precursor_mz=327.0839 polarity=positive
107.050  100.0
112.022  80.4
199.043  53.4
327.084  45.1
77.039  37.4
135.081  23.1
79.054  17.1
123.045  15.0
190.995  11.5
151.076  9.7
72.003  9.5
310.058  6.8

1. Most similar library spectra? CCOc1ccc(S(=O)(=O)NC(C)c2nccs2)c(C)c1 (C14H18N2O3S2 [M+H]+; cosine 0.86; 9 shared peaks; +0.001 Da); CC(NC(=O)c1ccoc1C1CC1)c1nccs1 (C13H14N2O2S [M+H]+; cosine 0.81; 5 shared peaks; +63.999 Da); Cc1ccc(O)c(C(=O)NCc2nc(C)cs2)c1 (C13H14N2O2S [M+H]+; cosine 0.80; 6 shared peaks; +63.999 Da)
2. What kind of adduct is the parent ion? [M+H]+
3. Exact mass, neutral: 326.0759
4. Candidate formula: C14H18N2O3S2
5. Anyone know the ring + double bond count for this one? 7
6. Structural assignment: CCOc1ccc(S(=O)(=O)NCc2nc(C)cs2)c(C)c1
7. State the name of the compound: 4-ethoxy-2-methyl-N-[(4-methyl-1,3-thiazol-2-yl)methyl]benzene-1-sulfonamide
8. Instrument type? Bruker timsTOF Pro 2
9. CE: 20/40/60 eV combined
10. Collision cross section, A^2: 176.4
